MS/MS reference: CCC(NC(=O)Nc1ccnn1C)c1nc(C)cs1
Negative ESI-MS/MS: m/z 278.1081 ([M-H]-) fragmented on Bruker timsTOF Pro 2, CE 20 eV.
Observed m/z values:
strong (>30%): 96.057 [C4H6N3-]
medium (5-30%): 81.034 98.008 [C4H4NS-] 181.044 [C8H9N2OS-] 278.109 [C12H16N5OS-]
Collision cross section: 172.1
